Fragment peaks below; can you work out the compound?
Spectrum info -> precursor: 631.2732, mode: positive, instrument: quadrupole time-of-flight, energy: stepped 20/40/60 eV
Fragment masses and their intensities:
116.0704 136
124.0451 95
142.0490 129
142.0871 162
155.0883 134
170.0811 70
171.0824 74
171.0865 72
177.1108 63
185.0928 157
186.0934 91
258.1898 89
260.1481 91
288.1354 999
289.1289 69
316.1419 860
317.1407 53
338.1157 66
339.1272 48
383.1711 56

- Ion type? [2M+H]+
- Exact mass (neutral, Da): 315.1331
- Major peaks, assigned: 316.1419 C15H18N5O3+, 170.0811 C8H12NO3+, 142.0871 C7H12NO2+, 142.0490 C6H8NO3+, 116.0704 C5H10NO2+
- Top-ranked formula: C15H17N5O3
- Output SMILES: CC(C(=O)N1CCC(C(=O)O)C1)n1nnc(-c2ccccc2)n1
